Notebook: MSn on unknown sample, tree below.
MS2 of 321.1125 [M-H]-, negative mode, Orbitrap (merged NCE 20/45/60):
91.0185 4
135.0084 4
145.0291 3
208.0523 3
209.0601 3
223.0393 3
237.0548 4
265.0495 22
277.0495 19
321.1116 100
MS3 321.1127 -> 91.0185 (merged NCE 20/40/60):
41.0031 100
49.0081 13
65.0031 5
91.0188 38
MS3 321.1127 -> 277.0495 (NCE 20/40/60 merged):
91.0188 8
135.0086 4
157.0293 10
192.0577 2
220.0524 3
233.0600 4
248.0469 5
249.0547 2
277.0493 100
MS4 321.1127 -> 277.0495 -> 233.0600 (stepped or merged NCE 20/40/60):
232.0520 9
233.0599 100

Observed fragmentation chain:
C20H17O4- -(C14H14O3)-> C6H3O-
C20H17O4- -(C3H8)-> C17H9O4- -(CO2)-> C16H9O2-
FORMULA	C20H18O4
CLASS	Phenylpropanoids and polyketides > Isoflavonoids > Isoflav-2-enes
NP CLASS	Shikimates and Phenylpropanoids / Isoflavonoids / Isoflavones
NAME	Neobavaisoflavone
SMILES	CC(C)=CCc1cc(-c2coc3cc(O)ccc3c2=O)ccc1O
